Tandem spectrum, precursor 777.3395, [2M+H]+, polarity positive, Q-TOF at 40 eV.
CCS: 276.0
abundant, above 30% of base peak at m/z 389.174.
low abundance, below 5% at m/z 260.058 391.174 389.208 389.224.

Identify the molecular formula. C20H25ClN4O2. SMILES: Cc1cc(C)nc(Nc2ccc(Cl)c(C(=O)N3CCC(CCCO)C3)c2)n1.
